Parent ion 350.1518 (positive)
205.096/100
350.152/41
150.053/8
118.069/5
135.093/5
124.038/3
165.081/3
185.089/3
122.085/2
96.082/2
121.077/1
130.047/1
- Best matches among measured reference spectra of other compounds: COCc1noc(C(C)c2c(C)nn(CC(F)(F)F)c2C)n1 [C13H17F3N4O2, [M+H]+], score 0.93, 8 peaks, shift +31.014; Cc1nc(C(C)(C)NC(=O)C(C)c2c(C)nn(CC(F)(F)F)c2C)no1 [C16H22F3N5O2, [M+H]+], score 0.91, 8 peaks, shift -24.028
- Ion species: [M+H]+
- Suggest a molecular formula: C15H22F3N3OS
- Assign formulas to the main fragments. 205.096 C9H12F3N2+, 118.069 C5H12NS+
- Tentative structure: Cc1nn(CC(F)(F)F)c(C)c1C(C)C(=O)N1CCCSCC1
- Instrument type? Bruker timsTOF Pro 2
- Energy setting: 20/40/60 eV combined
- CCS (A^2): 176.8
